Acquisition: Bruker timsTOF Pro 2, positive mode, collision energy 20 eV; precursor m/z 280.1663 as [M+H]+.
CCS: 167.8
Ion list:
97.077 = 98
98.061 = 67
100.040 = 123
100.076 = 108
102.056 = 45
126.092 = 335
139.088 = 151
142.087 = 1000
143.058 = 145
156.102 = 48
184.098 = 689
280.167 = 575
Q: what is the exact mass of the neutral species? 279.1583. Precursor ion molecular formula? C14H22N3O3+. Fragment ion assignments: 184.098 C9H14NO3+; 142.087 C7H12NO2+; 139.088 C7H11N2O+; 126.092 C7H12NO+; 100.076 C5H10NO+; 100.040 C4H6NO2+; 98.061 C5H8NO+; 97.077 C5H9N2+. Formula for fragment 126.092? C7H12NO+. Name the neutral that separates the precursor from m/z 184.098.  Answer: C5H8N2. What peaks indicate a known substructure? 100.076 = methylene-morpholinium. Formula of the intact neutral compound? C14H21N3O3. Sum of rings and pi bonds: 6. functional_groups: amide; morpholine; pyrazole. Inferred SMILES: C=CCOCC(=O)N1CCOCC1c1c(C)n[nH]c1C.
